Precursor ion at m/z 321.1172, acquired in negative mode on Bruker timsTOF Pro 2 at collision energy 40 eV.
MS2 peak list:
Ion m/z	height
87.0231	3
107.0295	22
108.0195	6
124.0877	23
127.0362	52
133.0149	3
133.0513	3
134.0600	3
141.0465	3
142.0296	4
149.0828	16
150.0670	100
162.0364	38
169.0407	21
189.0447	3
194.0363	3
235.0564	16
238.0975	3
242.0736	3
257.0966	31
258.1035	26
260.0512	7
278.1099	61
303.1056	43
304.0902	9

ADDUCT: [M-H]-
FORMULA: C15H16F2N4O2
GROUPS: amide, benzene ring, pyrazole
SMILES: CC(C)c1n[nH]c(C(N)=O)c1NC(=O)c1cccc(C(F)F)c1
